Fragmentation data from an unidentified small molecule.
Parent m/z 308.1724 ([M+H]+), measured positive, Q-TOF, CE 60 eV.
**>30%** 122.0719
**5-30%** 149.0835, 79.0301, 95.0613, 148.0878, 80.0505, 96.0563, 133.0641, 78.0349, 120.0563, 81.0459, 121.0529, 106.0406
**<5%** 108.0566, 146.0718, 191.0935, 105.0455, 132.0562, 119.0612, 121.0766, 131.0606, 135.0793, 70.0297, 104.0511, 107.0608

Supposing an [M+H]+ ion, M works out to 308.1724 - 1.0073 = 307.1651 Da.
Within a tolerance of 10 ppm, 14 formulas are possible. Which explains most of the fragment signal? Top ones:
C11H22FN5O4 -1.5 ppm, 92%
C14H21N5O3 +2.2 ppm, 100%
C12H18FN9 -5.8 ppm, 100%
C9H19F2N9O -9.6 ppm, 93%
Fragment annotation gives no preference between C14H21N5O3 and C12H18FN9; C14H21N5O3 is the formula (+2.2 ppm, RDBE 7).
Peak-by-peak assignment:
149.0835 C7H9N4+, loss of C7H13NO3
148.0878 C8H10N3+, loss of C6H12N2O3
122.0719 C6H8N3+, loss of C8H14N2O3
96.0563 C4H6N3+, loss of C10H16N2O3
95.0613 C5H7N2+, loss of C9H15N3O3
80.0505 C5H6N+, loss of C9H16N4O3
79.0301 C4H3N2+, loss of C10H19N3O3
Structural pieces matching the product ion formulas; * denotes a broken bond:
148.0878 *CCN(CC*)c1ncccn1
96.0563 *N(*)c1ncccn1
79.0301 *c1ncccn1
Candidate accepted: CCC(CNC(=O)N1CCN(c2ncccn2)CC1)C(=O)O, C14H21N5O3.
